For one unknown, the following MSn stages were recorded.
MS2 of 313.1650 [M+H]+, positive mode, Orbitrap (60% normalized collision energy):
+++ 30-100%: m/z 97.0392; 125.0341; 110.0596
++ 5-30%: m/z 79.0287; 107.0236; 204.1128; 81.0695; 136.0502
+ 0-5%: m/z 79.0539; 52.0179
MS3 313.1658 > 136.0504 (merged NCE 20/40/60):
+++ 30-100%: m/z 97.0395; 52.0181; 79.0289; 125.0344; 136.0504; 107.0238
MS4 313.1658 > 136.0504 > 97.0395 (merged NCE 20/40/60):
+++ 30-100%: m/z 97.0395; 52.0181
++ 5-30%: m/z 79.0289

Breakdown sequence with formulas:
C17H21N4O2+ -(C11H15NO)-> C6H6N3O+ -(C2HN)-> C4H5N2O+
{"formula": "C17H20N4O2", "smiles": "Cc1cnccc1OCC1CCN(C(=O)c2cnccn2)CC1"}
